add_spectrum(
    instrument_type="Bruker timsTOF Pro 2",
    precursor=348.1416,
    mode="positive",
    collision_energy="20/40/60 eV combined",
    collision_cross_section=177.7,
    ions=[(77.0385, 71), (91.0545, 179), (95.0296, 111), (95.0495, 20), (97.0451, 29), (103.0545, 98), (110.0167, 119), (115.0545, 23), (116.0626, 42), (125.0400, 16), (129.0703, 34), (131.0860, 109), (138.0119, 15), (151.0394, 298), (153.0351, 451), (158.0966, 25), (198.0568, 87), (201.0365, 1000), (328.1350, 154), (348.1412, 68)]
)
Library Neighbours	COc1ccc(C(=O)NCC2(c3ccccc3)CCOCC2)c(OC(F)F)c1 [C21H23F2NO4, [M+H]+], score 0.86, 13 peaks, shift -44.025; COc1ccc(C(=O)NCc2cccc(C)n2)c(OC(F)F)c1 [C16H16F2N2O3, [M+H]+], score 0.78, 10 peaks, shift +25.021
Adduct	[M+H]+
Neutral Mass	347.1333
Candidate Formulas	C8H23Cl2N9O2 (-2.5 ppm), C19H19F2NO3 (+2.9 ppm), C22H18FNO2 (+6.2 ppm), C14H18ClN9 (-8.8 ppm), C19H25NOS2 (-9.9 ppm); 68 CHNOPSFCl formulas within 10 ppm
Formula	C19H19F2NO3
Fragments	201.0365 C9H7F2O3+; 153.0351 C8H6FO2+; 151.0394 C8H7O3+
Diagnostic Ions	77.0385 = phenyl
Smiles	COc1ccc(C(=O)NCC2(c3ccccc3)CC2)c(OC(F)F)c1
